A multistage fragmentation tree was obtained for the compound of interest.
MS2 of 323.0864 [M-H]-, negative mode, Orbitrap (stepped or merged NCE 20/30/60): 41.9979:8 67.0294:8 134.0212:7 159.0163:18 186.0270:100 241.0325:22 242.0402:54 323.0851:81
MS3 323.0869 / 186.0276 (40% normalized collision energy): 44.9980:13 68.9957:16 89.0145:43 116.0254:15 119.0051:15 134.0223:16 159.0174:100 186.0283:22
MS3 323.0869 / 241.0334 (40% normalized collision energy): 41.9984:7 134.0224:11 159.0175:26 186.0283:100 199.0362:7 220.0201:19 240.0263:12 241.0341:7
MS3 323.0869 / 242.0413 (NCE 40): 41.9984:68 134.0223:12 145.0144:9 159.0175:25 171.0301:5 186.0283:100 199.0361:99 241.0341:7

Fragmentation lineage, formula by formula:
C13H10F3N6O-, minus C6H7N3O gives C7H3F3N3-
Formula	C13H11F3N6O
Smiles	O=C(Cn1ccnc1)NCc1nnc2cc(C(F)(F)F)ccn12
